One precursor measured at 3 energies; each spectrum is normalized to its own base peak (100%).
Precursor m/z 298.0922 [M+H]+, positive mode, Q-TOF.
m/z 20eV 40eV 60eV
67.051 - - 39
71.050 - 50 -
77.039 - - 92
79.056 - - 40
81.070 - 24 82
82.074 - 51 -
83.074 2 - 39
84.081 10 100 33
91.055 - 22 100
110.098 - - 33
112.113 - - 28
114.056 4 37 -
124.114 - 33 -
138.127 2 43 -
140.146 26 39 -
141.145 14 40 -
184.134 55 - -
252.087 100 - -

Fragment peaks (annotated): 252.087 C10H16F2NO2S+; 114.056 C5H8NO2+; 84.081 C5H10N+; 83.074 C5H9N+; 81.070 C6H9+; 77.039 C6H5+; 71.050 C4H7O+. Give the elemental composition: C11H17F2NO4S. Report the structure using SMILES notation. O=C(O)C1CCCN(S(=O)(=O)CC2CC(F)(F)C2)C1.
